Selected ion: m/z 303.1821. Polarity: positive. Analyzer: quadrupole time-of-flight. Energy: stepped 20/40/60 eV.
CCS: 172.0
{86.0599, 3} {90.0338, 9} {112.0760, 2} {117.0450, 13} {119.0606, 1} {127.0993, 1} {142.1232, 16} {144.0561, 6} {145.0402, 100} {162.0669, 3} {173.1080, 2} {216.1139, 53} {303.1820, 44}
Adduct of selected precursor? [M+H]+
Which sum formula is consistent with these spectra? C16H22N4O2
Ion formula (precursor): C16H23N4O2+
Anyone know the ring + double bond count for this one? 8
Proposed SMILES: CC(C)(CN1CCOCC1)NC(=O)c1cnn2ccccc12
